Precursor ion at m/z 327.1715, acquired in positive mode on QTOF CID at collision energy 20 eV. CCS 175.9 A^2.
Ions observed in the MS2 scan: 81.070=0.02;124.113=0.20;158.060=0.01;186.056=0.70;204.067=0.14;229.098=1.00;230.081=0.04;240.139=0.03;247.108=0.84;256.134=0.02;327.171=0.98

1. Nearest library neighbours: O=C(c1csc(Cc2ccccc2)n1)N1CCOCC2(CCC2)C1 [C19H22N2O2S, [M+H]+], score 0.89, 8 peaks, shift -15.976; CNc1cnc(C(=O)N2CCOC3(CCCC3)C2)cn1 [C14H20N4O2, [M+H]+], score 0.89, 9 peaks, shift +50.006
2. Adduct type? [M+H]+
3. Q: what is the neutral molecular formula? C19H22N2O3
4. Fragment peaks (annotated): 247.108 C13H15N2O3+; 229.098 C13H13N2O2+; 186.056 C11H8NO2+
5. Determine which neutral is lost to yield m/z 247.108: C6H8
6. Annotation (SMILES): Cc1nc(C(=O)N2CCOC3(CCCC3)C2)c(-c2ccccc2)o1
